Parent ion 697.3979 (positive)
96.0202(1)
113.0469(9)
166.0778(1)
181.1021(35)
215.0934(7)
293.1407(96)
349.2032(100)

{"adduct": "[2M+H]+", "formula": "C21H24N4O", "smiles": "CC(C)(C)n1cnc(C(=O)NCC(c2ccccc2)c2ccccc2)n1", "instrument": "Bruker timsTOF Pro 2", "collision_energy": "stepped 20/40/60 eV", "ccs": "288.9"}
